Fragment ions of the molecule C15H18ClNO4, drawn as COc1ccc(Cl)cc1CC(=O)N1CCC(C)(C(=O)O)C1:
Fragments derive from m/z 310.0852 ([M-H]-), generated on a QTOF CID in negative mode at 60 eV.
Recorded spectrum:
85.0283 (104)
128.0718 (999)
140.0040 (103)
165.9823 (65)
